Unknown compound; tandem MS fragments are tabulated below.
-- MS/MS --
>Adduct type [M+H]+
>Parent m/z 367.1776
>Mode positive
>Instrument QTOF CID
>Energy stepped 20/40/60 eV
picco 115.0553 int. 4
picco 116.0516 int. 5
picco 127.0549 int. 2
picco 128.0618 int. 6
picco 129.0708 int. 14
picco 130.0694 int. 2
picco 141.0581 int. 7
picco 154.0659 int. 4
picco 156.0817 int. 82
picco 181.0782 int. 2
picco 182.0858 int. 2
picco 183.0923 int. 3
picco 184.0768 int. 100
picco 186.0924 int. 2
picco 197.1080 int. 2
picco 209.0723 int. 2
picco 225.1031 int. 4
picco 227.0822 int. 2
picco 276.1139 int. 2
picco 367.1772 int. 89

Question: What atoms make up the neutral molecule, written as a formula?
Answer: C20H22N4O3
Question: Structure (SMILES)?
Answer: COC1CC(c2nnc(C)o2)N(C(=O)c2cc3cc(C)ccc3nc2C)C1
